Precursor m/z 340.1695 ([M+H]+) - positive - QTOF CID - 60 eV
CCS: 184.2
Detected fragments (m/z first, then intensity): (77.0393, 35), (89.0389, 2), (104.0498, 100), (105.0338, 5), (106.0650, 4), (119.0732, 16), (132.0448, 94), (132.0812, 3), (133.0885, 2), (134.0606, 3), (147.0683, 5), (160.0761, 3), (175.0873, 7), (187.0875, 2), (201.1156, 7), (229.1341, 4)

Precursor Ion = C16H26N3O3S+
Diagnostic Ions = 105.0338 = benzoyl; 77.0393 = phenyl
Formula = C16H25N3O3S
Groups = amide; secondary amine; sulfonamide; benzene ring; piperazine
Smiles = CCS(=O)(=O)NCc1ccc(C(=O)N2CCNC(C)(C)C2)cc1
